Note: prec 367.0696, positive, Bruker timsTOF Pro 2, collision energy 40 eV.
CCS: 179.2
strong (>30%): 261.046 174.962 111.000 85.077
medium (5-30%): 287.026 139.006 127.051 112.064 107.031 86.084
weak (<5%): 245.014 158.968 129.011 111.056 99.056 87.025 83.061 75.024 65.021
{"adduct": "[M+H]+", "formula": "C14H17ClF2N2O3S", "smiles": "CC(F)(F)CC(=O)N1CCN(S(=O)(=O)c2cccc(Cl)c2)CC1"}
